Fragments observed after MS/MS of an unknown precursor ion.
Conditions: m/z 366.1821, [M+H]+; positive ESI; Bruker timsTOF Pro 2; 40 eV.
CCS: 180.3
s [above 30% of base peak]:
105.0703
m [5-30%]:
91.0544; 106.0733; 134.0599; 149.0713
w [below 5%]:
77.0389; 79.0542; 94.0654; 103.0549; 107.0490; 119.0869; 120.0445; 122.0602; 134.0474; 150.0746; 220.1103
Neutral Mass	365.1739
Precursor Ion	C21H24N3O3+
Fragments	149.0713 C8H9N2O+, 119.0869 C9H11+, 105.0703 C8H9+, 91.0544 C7H7+
Diagnostic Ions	91.0544 = benzyl/tropylium, 77.0389 = phenyl
Formula	C21H23N3O3
Rdbe	12
Groups	amide, methoxy, benzene ring
Smiles	COc1ccccc1-c1noc(C(C)NC(=O)CC(C)c2ccccc2)n1
